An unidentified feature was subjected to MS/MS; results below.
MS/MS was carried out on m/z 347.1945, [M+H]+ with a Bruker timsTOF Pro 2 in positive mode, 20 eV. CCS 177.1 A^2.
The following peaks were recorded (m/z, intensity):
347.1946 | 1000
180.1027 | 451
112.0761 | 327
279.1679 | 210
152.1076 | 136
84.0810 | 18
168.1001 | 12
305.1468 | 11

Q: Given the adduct [M+H]+, what is the neutral mass? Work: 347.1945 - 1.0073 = 346.1872 Da.
Exam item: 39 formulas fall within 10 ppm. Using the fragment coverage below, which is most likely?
C17H25F3N2O2 +1.2 ppm, 100%
C15H22N8O2 +1.9 ppm, 100%
C14H26N4O6 +5.7 ppm, 100%
C19H26N2O4 -5.9 ppm, 100%
Coverage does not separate C17H25F3N2O2 from C15H22N8O2; the formula is C17H25F3N2O2 (+1.2 ppm, RDBE 5).
Product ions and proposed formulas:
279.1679 C13H22F3N2O+, loss of C4H4O
180.1027 C10H14NO2+, loss of C7H12F3N
112.0761 C6H10NO+, loss of C11H16F3NO
Structural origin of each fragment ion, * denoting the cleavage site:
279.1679 *N1CCC(C(=O)N(CC2CCC2)CC(F)(F)F)CC1
180.1027 *C(=O)C1CCN(C(=O)C2CC2)CC1
The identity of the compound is O=C(C1CC1)N1CCC(C(=O)N(CC2CCC2)CC(F)(F)F)CC1, formula C17H25F3N2O2.
